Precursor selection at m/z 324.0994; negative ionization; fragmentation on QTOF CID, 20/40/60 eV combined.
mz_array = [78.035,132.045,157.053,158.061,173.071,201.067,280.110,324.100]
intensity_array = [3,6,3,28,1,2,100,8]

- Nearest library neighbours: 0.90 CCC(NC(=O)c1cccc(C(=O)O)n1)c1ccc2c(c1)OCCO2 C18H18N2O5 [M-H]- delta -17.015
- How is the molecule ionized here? [M-H]-
- Uncharged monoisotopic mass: 325.1063
- So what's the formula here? C17H15N3O4
- Which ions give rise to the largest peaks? 280.110 C16H14N3O2-, 158.061 C10H8NO-, 132.045 C8H6NO-
- Observed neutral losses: CO2 (carbon dioxide) to 280.110
- Groups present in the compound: carboxylic acid, amide, lactam, benzene ring, pyridine
- 2D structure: CC(NC(=O)c1ccc(C(=O)O)nc1)c1ccc2c(c1)CC(=O)N2
